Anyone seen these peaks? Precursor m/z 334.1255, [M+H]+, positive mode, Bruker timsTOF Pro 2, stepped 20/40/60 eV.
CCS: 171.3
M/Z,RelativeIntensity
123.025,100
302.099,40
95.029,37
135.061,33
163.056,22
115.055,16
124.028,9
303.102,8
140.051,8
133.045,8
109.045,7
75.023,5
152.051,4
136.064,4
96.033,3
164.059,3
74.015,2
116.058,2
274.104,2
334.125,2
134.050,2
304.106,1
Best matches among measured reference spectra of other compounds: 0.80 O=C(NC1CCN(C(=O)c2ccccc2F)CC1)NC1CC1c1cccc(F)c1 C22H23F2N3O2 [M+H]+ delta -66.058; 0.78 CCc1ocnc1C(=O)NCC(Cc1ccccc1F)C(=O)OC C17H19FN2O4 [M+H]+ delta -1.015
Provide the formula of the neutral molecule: C18H17F2NO3
What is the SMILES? C(=O)(NCC(Cc1ccc(F)cc1)C(=O)OC)c1ccc(F)cc1
